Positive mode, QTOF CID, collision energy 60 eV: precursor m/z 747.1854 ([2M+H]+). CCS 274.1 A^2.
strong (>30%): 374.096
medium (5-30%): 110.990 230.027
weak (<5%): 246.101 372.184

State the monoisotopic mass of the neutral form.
373.0885
Formula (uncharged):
C21H15N3O2S
What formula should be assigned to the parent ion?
C42H31N6O4S2+
SMILES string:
O=C(Nc1cnc2ccccc2c1)c1cccc(NC(=O)c2cccs2)c1
